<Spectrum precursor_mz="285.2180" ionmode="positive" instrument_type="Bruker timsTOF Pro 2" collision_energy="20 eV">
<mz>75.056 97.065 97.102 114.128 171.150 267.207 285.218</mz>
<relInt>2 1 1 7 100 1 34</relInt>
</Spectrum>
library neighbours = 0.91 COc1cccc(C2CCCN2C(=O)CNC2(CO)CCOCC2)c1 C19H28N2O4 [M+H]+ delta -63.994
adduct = [M+H]+
formula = C15H28N2O3
groups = amide; alcohol; secondary amine
smiles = CC1CCC(NC(=O)CNC2(CO)CCOCC2)CC1
